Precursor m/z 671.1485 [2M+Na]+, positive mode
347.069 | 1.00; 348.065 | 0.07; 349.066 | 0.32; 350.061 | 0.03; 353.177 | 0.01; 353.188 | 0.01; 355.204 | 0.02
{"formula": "C14H14ClFN4O2", "instrument": "Bruker timsTOF Pro 2", "collision_energy": "40 eV", "ccs": "250.3"}
